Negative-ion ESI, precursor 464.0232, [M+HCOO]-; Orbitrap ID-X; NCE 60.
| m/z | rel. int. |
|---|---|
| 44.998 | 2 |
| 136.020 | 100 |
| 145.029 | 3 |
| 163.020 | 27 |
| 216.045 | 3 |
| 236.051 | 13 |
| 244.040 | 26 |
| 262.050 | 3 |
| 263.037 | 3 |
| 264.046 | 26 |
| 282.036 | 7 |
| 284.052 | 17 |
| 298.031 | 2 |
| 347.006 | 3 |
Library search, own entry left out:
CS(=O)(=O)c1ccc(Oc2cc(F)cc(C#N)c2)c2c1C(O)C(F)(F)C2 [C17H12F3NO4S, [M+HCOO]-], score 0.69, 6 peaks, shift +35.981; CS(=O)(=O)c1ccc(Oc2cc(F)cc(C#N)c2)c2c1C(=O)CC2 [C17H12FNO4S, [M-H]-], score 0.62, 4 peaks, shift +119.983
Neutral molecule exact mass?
419.0251
Deduce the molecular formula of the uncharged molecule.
C17H10F5NO4S
Proposed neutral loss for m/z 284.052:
C2H3F3O4S
Assigned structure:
N#Cc1cc(F)cc(Oc2ccc(S(=O)(=O)C(F)F)c3c2CC(F)(F)C3O)c1
Substance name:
(Rac)-PT2399
